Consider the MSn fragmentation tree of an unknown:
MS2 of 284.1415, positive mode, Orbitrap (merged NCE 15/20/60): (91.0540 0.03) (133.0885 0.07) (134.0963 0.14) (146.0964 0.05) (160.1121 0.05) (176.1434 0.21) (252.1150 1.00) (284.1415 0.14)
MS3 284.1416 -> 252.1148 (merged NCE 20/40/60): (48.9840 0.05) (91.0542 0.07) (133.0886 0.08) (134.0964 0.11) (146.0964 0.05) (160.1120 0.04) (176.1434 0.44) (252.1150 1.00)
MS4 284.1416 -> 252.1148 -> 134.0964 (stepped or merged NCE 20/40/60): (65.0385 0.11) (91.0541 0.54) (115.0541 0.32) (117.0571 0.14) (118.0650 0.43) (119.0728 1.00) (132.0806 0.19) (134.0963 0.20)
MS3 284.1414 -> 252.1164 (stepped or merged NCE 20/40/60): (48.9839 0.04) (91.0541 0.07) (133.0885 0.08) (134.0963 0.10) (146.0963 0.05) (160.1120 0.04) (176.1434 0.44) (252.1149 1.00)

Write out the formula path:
C15H23ClNO2+ -(CH4O)-> C14H19ClNO+ -(C5H7ClO)-> C9H12N+
- So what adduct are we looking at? [M+H]+
- what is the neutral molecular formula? C15H22ClNO2
- Suggested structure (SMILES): C(C)(COC)N(C(=O)CCl)c1c(C)cccc1CC
- What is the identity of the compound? Metolachlor
